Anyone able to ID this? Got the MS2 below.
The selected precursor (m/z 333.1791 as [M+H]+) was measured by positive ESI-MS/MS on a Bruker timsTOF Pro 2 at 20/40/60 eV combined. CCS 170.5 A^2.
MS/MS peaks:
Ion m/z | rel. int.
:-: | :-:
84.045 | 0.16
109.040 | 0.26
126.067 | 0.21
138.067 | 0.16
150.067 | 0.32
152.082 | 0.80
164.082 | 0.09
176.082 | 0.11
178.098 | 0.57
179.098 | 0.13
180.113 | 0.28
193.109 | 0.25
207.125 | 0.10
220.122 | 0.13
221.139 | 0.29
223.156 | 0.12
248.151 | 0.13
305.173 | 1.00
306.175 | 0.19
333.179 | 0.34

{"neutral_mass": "332.1709", "fragments": "178.098 C9H12N3O+, 152.082 C7H10N3O+, 150.067 C7H8N3O+", "formula": "C14H20N8O2", "groups": "amide; aniline nitrogen; piperazine; pyrimidine", "name": "1-[4-(4-ethoxy-6-methylpyrimidin-2-yl)piperazin-1-yl]-2-(1H-1,2,3,4-tetrazol-1-yl)ethan-1-one", "smiles": "CCOc1cc(C)nc(N2CCN(C(=O)Cn3cnnn3)CC2)n1"}
